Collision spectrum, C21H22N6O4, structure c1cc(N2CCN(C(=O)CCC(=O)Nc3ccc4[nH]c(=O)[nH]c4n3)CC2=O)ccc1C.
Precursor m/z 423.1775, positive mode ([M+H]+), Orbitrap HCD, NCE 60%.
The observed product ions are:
126.0550 -> 26.2 [C6H8NO2+] | 131.0730 -> 35.1 [C9H9N+] | 132.0808 -> 19.5 [C9H10N+] | 134.0965 -> 27.6 [C9H12N+] | 146.0965 -> 100.0 [C10H12N+] | 187.0617 -> 30.8 [C9H7N4O+] | 189.1024 -> 55.4 [C11H13N2O+] | 245.1287 -> 23.2 [C14H17N2O2+]
